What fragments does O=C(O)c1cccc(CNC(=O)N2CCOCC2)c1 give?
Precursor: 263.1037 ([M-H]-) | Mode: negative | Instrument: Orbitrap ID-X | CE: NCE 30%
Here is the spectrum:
41.9981=24 [CNO-] 43.0184=2 [C2H3O-] 56.0501=2 [C3H6N-] 86.0606=15 [C4H8NO-] 104.0501=3 [C7H6N-] 129.0664=100 [C5H9N2O2-] 132.0448=25 [C8H6NO-] 176.0346=32 [C9H6NO3-] 219.1131=80 [C12H15N2O2-] 263.1029=12 [C13H15N2O4-]
